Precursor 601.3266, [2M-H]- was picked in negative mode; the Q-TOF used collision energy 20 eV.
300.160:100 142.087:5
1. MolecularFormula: C18H23NO3
2. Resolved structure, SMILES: OC(=O)C1CCC(C)N(C(=O)Cc2ccc3c(c2)CCC3)C1
